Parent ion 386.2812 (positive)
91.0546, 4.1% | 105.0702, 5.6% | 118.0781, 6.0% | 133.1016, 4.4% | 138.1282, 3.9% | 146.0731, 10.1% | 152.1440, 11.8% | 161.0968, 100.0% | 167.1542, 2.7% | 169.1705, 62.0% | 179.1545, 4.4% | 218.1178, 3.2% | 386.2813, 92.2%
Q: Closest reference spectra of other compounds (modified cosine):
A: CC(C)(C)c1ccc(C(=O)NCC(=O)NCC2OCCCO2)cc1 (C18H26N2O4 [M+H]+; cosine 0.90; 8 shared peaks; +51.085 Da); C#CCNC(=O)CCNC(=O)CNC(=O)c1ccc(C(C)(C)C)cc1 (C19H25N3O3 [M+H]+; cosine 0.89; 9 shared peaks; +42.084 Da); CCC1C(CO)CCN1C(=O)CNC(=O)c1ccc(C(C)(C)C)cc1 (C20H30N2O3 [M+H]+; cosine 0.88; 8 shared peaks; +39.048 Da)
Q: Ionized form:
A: [M+H]+
Q: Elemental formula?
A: C23H35N3O2
Q: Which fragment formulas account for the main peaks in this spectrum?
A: 169.1705 C10H21N2+; 161.0968 C11H13O+; 152.1440 C10H18N+; 118.0781 C9H10+; 105.0702 C8H9+
Q: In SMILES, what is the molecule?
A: CN1CCC(C2CCN(C(=O)CNC(=O)c3ccc(C(C)(C)C)cc3)C2)CC1
Q: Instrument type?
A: Bruker timsTOF Pro 2
Q: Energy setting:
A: 20/40/60 eV combined
Q: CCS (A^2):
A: 197.3
